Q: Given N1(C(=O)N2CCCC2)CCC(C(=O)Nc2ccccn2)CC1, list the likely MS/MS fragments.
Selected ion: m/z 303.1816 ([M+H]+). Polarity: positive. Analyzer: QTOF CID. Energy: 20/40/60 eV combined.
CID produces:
<peaks>
	303.182 [1.00]
	232.109 [0.80]
	98.060 [0.73]
	112.076 [0.73]
	209.129 [0.57]
	121.040 [0.42]
	95.061 [0.39]
	78.034 [0.22]
	188.119 [0.21]
	84.081 [0.15]
	171.092 [0.07]
	214.099 [0.07]
	110.060 [0.07]
	181.135 [0.06]
	94.065 [0.06]
	67.054 [0.06]
	145.077 [0.04]
	138.055 [0.03]
	189.103 [0.03]
</peaks>
CCS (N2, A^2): 169.2
